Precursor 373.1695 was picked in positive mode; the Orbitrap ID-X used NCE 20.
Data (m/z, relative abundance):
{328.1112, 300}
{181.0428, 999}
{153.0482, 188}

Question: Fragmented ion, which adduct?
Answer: [M+H]+
Question: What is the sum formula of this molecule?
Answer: C19H24N4O2S
Question: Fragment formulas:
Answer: 328.1112 C17H18N3O2S+, 181.0428 C8H9N2OS+, 153.0482 C7H9N2S+
Question: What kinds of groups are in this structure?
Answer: amide, benzene ring, pyrrolidine, thiazole
Question: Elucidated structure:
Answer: CN(C)C(=O)C(Cc1ccccc1)NC(=O)C1CCCN1c1nccs1
